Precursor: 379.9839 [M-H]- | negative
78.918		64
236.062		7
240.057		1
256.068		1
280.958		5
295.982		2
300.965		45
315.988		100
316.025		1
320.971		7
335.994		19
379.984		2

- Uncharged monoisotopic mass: 380.9924
- Chemical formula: C15H10BrF2N3O2
- For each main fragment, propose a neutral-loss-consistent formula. 335.994 C14H9BrF2N3-, 315.988 C14H8BrFN3-, 78.918 Br-
- List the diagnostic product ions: 78.918 = bromide
- SMILES: Cn1cnc2c(F)c(Nc3ccc(Br)cc3F)c(C(=O)O)cc21
- Instrument: Orbitrap ID-X
- Collision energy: NCE 30%
